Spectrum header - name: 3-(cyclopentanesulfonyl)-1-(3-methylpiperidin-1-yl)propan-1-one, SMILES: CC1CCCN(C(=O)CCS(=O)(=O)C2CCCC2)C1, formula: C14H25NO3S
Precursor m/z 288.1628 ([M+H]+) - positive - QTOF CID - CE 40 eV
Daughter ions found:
<MZ>83.086 84.082 98.097 100.113 102.986 120.996 126.092 140.108 154.123 202.090</MZ>
<rel_int>10 6 13 37 17 10 35 3 100 36</rel_int>
<label>"C6H11+" "C5H10N+" "C6H12N+" "C6H14N+" "C3H3O2S+" "C3H5O3S+" "C7H12NO+" "C8H14NO+" "C9H16NO+" "C9H16NO2S+"</label>
